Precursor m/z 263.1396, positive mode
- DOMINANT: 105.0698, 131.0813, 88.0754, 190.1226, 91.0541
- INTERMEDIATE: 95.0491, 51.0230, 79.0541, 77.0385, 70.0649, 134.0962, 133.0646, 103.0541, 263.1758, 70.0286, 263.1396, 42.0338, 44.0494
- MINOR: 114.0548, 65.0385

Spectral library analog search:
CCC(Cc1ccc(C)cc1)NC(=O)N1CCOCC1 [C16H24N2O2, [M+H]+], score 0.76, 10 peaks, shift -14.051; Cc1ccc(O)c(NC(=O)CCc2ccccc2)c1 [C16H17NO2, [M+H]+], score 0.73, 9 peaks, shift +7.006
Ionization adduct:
[M+H]+
Predicted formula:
C14H18N2O3
Which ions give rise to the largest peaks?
131.0813 C5H11N2O2+, 105.0698 C8H9+, 91.0541 C7H7+, 88.0754 C4H10NO+, 79.0541 C6H7+, 77.0385 C6H5+, 70.0649 C4H8N+, 51.0230 C4H3+
Characteristic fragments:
91.0541 = benzyl/tropylium; 77.0385 = phenyl
Can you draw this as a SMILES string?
c1ccc2c(c1)COCC2NC(=O)N1CCOCC1
MS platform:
Orbitrap ID-X, MSn scans merged into one pseudo-MS2
Energy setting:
NCE 20/30/40/60 merged
